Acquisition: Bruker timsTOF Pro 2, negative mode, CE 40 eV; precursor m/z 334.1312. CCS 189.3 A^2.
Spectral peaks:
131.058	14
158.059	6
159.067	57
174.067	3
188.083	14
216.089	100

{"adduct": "[M-H]-", "neutral_mass": "335.1382", "precursor_ion": "C18H16N5O2-", "fragments": "216.089 C10H10N5O-, 159.067 C8H7N4-, 158.059 C10H8NO-", "formula": "C18H17N5O2", "rdbe": "13", "groups": "amide; benzene ring", "name": "2-phenyl-N-({[4-(4H-1,2,4-triazol-3-yl)phenyl]carbamoyl}methyl)acetamide", "smiles": "c1ccccc1CC(=O)NCC(=O)Nc1ccc(-c2nnc[nH]2)cc1"}
